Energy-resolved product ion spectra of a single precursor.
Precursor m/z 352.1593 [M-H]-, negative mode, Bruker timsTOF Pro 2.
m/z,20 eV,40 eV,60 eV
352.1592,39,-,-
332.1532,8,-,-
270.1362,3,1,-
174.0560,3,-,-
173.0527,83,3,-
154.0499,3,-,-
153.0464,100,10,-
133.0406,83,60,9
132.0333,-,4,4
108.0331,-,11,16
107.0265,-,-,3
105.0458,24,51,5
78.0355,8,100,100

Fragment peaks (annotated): 173.0527 C7H7F2N2O-, 153.0464 C7H6FN2O-, 133.0406 C7H5N2O-, 105.0458 C6H5N2-. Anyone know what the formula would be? C16H21F2N5O2. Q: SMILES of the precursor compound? Cc1nn(C)c(C)c1CCNC(=O)Nc1cccnc1OCC(F)F.
